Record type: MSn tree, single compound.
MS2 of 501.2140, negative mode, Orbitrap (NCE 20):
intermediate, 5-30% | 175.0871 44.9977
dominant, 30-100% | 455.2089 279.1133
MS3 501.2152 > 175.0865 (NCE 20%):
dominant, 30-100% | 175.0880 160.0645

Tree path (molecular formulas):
C28H29N4O5- -(C18H18N2O4)-> C10H11N2O-
By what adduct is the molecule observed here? [M+HCOO]-. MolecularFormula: C27H28N4O3. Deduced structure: Cc1ccc(CNC(=O)c2cccc(CNC(=O)Nc3ccc4c(c3)CCC(=O)N4C)c2)cc1.
